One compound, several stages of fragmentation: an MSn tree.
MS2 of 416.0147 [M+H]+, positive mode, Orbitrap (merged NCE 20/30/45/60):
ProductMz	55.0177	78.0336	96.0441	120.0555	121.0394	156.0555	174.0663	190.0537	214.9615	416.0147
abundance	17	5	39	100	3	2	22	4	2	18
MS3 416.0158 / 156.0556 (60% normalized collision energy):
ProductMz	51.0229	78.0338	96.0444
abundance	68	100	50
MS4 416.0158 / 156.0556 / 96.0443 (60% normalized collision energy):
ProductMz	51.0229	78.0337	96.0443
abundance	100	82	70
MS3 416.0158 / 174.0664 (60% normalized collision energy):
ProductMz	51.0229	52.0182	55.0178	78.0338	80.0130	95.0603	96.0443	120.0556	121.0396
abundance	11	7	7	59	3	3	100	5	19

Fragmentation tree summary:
C17H12BrFN5O2+, minus C8H6BrFN2O2 gives C9H6N3+
C17H12BrFN5O2+, minus C8H4BrFN2O gives C9H8N3O+
Formula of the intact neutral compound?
C17H11BrFN5O2
Predicted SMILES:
Fc1ccc(Br)cc1-c1noc(CCc2nc(-c3ccccn3)no2)n1
